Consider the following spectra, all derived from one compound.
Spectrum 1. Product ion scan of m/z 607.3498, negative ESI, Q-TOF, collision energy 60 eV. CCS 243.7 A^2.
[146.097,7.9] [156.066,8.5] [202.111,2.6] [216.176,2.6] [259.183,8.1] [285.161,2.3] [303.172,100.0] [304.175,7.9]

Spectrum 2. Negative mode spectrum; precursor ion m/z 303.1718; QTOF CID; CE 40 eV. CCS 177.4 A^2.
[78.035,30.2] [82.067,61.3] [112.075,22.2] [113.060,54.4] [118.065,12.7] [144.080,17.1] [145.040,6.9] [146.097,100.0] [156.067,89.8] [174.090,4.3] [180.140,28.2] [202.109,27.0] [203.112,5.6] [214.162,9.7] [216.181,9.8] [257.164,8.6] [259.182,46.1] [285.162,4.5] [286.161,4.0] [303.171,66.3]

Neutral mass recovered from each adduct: 304.1785 from 607.3498 as [2M-H]-, 304.1791 from 303.1718 as [M-H]-.
formula: C17H24N2O3
fragments: from the [2M-H]- precursor, 303.172 C17H23N2O3-; 259.183 C16H23N2O-; 156.066 C7H10NO3-; 146.097 C10H12N-
smiles: C(CC(C)C)(NC(=O)C1(c2cccnc2)CCCC1)C(=O)O
